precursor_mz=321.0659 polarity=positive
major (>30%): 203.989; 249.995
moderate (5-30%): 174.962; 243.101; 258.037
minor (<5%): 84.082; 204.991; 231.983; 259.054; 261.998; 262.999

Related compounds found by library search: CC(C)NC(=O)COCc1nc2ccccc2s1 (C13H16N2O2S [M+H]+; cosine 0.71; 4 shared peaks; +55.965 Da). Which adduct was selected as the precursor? [M+NH4]+. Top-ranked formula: C12H14ClNO4S. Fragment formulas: 249.995 C8H9ClNO4S+; 203.989 C7H7ClNO2S+; 174.962 C6H4ClO2S+. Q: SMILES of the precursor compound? O=C(O)CN(CC1CC1)S(=O)(=O)c1cccc(Cl)c1. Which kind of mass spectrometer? Bruker timsTOF Pro 2. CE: 20 eV.
